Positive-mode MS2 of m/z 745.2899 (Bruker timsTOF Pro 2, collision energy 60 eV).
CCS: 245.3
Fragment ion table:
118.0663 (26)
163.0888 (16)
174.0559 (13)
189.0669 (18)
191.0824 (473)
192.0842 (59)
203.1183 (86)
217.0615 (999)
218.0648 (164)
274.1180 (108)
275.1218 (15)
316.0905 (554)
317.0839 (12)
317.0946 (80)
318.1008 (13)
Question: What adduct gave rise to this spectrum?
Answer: [2M+H]+
Question: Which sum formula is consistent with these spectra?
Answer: C16H19F3N4O3
Question: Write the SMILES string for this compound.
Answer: Cc1ccc(C(=O)NC2CC2)cc1NCC(=O)NC(=O)NCC(F)(F)F
Question: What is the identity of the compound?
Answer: N-cyclopropyl-4-methyl-3-[(2-oxo-2-{[(2,2,2-trifluoroethyl)carbamoyl]amino}ethyl)amino]benzamide
